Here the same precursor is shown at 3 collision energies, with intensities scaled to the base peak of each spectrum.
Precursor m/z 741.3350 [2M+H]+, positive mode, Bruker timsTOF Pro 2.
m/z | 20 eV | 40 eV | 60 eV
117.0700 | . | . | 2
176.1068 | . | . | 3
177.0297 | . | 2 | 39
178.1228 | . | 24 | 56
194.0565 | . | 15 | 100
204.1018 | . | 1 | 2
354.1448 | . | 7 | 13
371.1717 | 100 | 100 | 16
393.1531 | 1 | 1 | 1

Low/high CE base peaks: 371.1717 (C19H23N4O4+) / 194.0565 (C8H8N3O3+).
Q: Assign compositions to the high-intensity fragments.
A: 371.1717 C19H23N4O4+; 354.1448 C19H20N3O4+; 194.0565 C8H8N3O3+; 178.1228 C11H16NO+; 177.0297 C8H5N2O3+
Q: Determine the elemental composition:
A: C19H22N4O4
Q: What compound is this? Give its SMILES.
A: COc1ncc(NC(=O)N2CCOCC2Cc2ccccc2)cc1C(N)=O
